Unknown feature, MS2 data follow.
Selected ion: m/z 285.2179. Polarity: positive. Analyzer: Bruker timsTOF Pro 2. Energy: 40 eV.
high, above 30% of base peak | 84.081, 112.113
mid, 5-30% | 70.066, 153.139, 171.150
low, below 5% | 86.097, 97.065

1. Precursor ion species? [M+H]+
2. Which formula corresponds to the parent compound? C15H28N2O3
3. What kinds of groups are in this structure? lactam; alcohol; tertiary amine
4. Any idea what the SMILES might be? CC(C)N1CCCC(N(C)C2(CO)CCOCC2)C1=O
